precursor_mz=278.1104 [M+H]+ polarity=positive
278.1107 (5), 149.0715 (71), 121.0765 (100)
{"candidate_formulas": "C16H17ClFN (-0.8 ppm), C14H13F2N3O (+1.6 ppm), C13H18ClF2NO (-5.0 ppm), C14H16FN3S (-6.4 ppm), C9H16FN5O2S (+8.1 ppm); 22 CHNOPSFCl formulas within 10 ppm", "formula": "C14H13F2N3O", "precursor_ion": "C14H14F2N3O+", "rdbe": "9", "smiles": "CN(CC(=O)Nc1cc(F)cc(F)c1)c1ccccn1", "instrument": "Bruker timsTOF Pro 2", "collision_energy": "20 eV", "ccs": "163.2"}
